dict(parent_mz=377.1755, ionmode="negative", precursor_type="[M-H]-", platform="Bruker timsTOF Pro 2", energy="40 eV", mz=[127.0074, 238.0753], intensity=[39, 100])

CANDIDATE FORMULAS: C19H27ClN4O2 (+1.4 ppm), C22H25F3O2 (+5.6 ppm), C20H30N2OS2 (+7.5 ppm), C25H24F2O (+8.6 ppm), C10H28FN6O6P (+9.5 ppm); 80 CHNOPSFCl formulas within 10 ppm
FORMULA: C19H27ClN4O2
SMILES: C(=O)(Nc1ccc(Cl)cn1)C1CCN(C(=O)NC2CCC(C)CC2)CC1
